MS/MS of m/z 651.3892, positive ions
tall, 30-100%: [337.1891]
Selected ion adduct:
[2M+Na]+
Formula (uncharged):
C19H26N2O2
Instrument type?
Bruker timsTOF Pro 2
CE:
20 eV
CCS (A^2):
247.2
